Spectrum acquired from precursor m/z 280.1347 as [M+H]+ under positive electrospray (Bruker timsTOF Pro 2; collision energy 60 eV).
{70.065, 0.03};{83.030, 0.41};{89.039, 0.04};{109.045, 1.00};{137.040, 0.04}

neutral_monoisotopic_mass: 279.1271
Molecular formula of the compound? C15H18FNO3
Formula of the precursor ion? C15H19FNO3+
Fragment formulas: 137.040 C8H6FO+; 109.045 C7H6F+; 89.039 C7H5+; 70.065 C4H8N+
Candidate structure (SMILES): CCN1CC(COC(=O)c2cc(C)cc(F)c2)CC1=O
What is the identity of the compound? (1-ethyl-5-oxopyrrolidin-3-yl)methyl 3-fluoro-5-methylbenzoate
